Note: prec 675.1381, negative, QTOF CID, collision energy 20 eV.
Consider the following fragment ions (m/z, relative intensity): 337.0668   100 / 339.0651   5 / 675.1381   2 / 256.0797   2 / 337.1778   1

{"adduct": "[2M-H]-", "formula": "C15H15FN2O4S"}
